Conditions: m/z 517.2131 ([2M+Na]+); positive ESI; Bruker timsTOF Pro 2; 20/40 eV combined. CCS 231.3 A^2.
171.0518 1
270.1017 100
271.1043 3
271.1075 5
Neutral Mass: 247.1121
Formula: C13H14FN3O
Rdbe: 8
Smiles: Cc1n[nH]c(NC(=O)Cc2cccc(F)c2)c1C
